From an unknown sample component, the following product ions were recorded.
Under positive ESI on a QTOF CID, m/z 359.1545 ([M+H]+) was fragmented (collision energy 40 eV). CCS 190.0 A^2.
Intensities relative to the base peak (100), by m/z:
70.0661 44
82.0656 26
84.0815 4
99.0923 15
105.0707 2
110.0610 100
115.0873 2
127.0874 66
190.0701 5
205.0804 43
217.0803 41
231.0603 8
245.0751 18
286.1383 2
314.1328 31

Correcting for [M+H]+, the parent compound comes out at 359.1545 - 1.0073 = 358.1472 Da.
Taking C18H22N4O2S from the 77 candidates at 10 ppm (+2.4 ppm error, RDBE 10).
Can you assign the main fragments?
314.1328 C17H20N3OS+, loss of formamide (or NH3 + CO) (CH3NO)
245.0751 C13H13N2OS+, loss of C5H10N2O
217.0803 C12H13N2S+, loss of C6H10N2O2
205.0804 C11H13N2S+, loss of C7H10N2O2
127.0874 C6H11N2O+, loss of C12H12N2OS
110.0610 C6H8NO+, loss of C12H15N3OS
99.0923 C5H11N2+, loss of C13H12N2O2S
82.0656 C5H8N+, loss of C13H15N3O2S
70.0661 C4H8N+, loss of C14H15N3O2S; pyrrolinium (proline/pyrrolidine immonium)
Cleavage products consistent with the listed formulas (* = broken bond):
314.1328 *C1CCCN1CC(=O)Nc1ncc(Cc2cccc(C)c2)s1
245.0751 *CC(=O)Nc1ncc(Cc2cccc(C)c2)s1
205.0804 *Nc1ncc(Cc2cccc(C)c2)s1
127.0874 *CN1CCCC1C(N)=O
The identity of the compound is Cc1cccc(Cc2cnc(NC(=O)CN3CCCC3C(N)=O)s2)c1, formula C18H22N4O2S.
Mirror-image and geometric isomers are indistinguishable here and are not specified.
